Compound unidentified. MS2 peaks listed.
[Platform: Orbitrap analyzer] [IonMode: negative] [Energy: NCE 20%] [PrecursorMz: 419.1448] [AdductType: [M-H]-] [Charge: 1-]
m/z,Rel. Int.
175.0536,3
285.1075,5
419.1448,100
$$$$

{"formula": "C21H25FN2O4S", "smiles": "O=C(COc1ccccc1)N1CCC(CNS(=O)(=O)Cc2cccc(F)c2)CC1"}
